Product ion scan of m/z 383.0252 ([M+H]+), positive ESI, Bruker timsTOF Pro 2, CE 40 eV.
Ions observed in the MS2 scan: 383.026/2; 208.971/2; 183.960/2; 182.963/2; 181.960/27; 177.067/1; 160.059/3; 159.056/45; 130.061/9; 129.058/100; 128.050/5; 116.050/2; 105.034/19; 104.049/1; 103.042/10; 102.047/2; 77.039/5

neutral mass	382.0178
precursor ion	C16H12BrN6O+
fragments	159.056 C9H7N2O+; 77.039 C6H5+
diagnostic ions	77.039 = phenyl
formula	C16H11BrN6O
rdbe	14
groups	benzene ring, aryl bromide
name	5-(4-bromophenyl)-2-[(5-phenyl-1,2,4-oxadiazol-3-yl)methyl]-2H-1,2,3,4-tetrazole
smiles	Brc1ccc(-c2nnn(Cc3noc(-c4ccccc4)n3)n2)cc1
